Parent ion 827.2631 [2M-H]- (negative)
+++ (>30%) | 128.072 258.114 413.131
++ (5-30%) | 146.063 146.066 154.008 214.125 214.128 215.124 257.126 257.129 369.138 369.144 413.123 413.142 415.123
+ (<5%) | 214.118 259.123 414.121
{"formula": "C22H23ClN2O4", "smiles": "N1(C(=O)CC(NC(=O)c2ccccc2Cl)c2ccccc2)CCC(C)(C(=O)O)C1", "instrument": "Bruker timsTOF Pro 2", "collision_energy": "60 eV", "ccs": "276.1"}
